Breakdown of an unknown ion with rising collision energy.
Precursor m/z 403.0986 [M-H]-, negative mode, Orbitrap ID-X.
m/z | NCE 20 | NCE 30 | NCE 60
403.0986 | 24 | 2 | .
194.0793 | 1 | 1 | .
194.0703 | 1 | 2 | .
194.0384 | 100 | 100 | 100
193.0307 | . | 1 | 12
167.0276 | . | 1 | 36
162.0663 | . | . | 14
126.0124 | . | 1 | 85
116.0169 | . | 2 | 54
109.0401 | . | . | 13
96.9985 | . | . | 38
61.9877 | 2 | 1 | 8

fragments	194.0384 C10H9ClNO-; 167.0276 C9H8ClO-; 116.0169 C4H6NOS-; 96.9985 C4H3NS-
formula	C19H21ClN4O2S
smiles	O=C(CCCSc1ccc(NC(=O)C2CC2)nn1)NCc1ccccc1Cl
